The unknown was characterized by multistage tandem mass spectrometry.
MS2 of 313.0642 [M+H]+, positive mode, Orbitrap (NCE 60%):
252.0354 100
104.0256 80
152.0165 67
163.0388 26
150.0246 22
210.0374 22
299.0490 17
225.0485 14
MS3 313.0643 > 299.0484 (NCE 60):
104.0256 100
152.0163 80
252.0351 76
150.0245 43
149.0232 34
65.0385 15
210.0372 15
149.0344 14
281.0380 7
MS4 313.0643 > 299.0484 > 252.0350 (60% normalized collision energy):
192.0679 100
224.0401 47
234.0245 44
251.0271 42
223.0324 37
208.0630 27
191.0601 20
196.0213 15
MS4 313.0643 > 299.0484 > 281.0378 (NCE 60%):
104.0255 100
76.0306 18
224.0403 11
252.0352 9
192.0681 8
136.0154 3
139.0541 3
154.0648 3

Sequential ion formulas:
C16H13N2O3S+ -(CH2)-> C15H11N2O3S+ -(CH3O2)-> C14H8N2OS+
C16H13N2O3S+ -(CH2)-> C15H11N2O3S+ -(H2O)-> C15H9N2O2S+
- Provide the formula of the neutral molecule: C16H12N2O3S
- Structure, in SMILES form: COC(=O)c1ccc(C(=O)Nc2ccc3scnc3c2)cc1
